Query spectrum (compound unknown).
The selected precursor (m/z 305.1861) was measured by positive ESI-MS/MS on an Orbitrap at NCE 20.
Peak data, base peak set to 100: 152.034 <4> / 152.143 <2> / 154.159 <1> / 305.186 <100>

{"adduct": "[M+H]+", "neutral_mass": "304.1787", "precursor_ion": "C17H25N2O3+", "fragments": "152.034 C7H6NO3+", "formula": "C17H24N2O3", "groups": "amide, methoxy, pyridine, pyrrolidine", "smiles": "COc1cc(=O)[nH]cc1C(=O)N1CCCC1C1CCCCC1"}
